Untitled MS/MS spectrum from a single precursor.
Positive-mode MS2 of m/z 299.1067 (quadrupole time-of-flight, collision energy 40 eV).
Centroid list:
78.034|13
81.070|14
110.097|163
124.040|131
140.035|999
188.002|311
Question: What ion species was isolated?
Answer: [M+H]+
Question: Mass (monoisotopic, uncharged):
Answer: 298.0987
Question: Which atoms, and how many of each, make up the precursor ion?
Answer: C13H19N2O4S+
Question: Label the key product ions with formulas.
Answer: 188.002 C6H6NO4S+, 124.040 C6H6NO2+, 110.097 C7H12N+
Question: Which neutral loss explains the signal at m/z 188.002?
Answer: C7H13N
Question: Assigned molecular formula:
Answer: C13H18N2O4S
Question: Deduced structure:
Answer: Cn1cc(S(=O)(=O)N2CC3CCCC3C2)cc1C(=O)O
